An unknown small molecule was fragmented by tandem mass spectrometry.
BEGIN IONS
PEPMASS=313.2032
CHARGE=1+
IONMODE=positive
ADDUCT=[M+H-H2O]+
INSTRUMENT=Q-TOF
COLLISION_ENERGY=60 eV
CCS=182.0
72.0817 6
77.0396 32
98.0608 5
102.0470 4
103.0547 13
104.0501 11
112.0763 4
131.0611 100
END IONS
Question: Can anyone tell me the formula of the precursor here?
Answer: C18H25N4O+
Question: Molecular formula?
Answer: C18H26N4O2
Question: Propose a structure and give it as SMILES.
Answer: COC1CNC(C(=O)NCCc2nc3ccccc3n2C(C)C)C1
